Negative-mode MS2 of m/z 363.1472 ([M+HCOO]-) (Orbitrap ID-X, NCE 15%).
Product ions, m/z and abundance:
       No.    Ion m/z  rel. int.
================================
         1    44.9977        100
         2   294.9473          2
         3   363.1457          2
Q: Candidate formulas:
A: C16H19FN4O2 (-0.7 ppm), C11H22F4N4S (-3.6 ppm), C13H25F3O3S (+4.2 ppm), C11H22N6O3S (+5.0 ppm); 21 CHNOPSFCl formulas within 5 ppm
Q: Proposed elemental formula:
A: C16H19FN4O2
Q: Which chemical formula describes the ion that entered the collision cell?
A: C17H20FN4O4-
Q: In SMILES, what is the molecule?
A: Cc1cc(F)ccc1C(O)Cn1cc(CN2CCCC2=O)nn1
